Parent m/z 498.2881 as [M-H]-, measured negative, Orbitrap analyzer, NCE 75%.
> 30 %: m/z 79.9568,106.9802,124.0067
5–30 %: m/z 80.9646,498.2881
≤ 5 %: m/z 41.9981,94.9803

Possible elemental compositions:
C25H40F3N5S (-0.6 ppm), C19H40ClF2N9O2 (-1.6 ppm), C18H41N7O9 (-2.4 ppm), C26H45NO6S (-2.8 ppm), C21H44Cl2FN7O (-2.9 ppm); 51 CHNOPSFCl formulas within 5 ppm
Give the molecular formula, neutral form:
C26H45NO6S
Precursor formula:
C26H44NO6S-
m/z 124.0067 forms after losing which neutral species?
C24H38O3
Rings/DBs:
5
What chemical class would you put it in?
Steroids and steroid derivatives / Bile acids, alcohols and derivatives
Metabolite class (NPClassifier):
Terpenoids / Steroids / Cholane steroids
Enter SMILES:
CC(CCC(=O)NCCS(=O)(=O)O)C1CCC2C3C(O)CC4CC(O)CCC4(C)C3CCC12C
Which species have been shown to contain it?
Homo sapiens
